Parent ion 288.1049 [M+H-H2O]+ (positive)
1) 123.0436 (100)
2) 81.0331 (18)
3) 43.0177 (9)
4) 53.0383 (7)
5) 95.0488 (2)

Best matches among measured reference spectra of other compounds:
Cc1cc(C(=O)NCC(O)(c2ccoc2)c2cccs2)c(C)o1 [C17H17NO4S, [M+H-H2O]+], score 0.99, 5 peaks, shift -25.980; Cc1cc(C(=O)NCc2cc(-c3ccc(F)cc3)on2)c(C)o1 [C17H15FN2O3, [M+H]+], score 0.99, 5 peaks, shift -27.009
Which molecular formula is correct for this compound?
C16H19NO3S
Fragment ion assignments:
123.0436 C7H7O2+, 81.0331 C5H5O+, 53.0383 C4H5+, 43.0177 C2H3O+
Ring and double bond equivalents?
8
Which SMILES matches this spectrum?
Cc1cc(C(=O)NCC2(O)CCCc3sccc32)c(C)o1
Which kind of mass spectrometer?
Orbitrap ID-X
Collision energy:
60% (normalized)
